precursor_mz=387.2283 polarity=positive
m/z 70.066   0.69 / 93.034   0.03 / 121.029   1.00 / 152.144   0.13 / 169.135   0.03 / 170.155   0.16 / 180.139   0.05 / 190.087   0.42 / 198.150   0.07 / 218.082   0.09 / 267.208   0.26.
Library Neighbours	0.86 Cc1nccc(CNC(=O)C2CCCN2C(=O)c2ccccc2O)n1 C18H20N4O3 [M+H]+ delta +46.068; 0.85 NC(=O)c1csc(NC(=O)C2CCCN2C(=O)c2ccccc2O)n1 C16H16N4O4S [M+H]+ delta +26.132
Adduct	[M+H]+
Candidate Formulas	C22H30N2O4 (+1.2 ppm), C19H34ClF3O2 (+2.8 ppm), C13H29F3N8S (+5.8 ppm), C11H30N8O7 (-7.0 ppm), C18H34N4OS2 (+9.4 ppm); 59 CHNOPSFCl formulas within 10 ppm
Formula	C22H30N2O4
Groups	amide; phenol; benzene ring; morpholine; pyrrolidine
Smiles	CC1(C)CN(C(=O)C2CCCN2C(=O)c2ccccc2O)CC2(CCCC2)O1
Instrument	Bruker timsTOF Pro 2
Collision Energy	40 eV
Ccs	193.7
